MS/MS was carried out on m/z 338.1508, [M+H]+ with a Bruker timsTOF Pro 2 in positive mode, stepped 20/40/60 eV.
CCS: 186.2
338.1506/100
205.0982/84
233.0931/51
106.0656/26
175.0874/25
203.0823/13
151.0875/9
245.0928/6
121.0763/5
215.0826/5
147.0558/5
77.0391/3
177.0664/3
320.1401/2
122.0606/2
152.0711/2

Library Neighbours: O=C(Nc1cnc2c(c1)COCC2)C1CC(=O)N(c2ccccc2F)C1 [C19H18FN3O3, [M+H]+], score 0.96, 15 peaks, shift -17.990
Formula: C19H19N3O3
Rdbe: 12
Groups: amide; lactam; benzene ring; pyridine
Smiles: O=C(Nc1cnc2c(c1)COCC2)C1CC(=O)N(c2ccccc2)C1
